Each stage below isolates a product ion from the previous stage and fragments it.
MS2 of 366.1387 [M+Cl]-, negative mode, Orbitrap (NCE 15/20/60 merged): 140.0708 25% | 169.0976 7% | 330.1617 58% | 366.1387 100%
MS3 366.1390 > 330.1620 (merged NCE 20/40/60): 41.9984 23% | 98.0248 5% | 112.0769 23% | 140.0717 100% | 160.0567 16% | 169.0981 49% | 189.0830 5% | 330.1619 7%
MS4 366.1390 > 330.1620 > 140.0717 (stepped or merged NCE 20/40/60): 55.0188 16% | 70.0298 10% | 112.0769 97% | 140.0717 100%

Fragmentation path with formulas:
C18H22ClFN3O2- -(ClH)-> C18H21FN3O2- -(C11H11FN2)-> C7H10NO2-
formula	C18H22FN3O2
smiles	CC(C)NC(=O)C1CC(=O)N(CCc2c[nH]c3ccc(F)cc23)C1
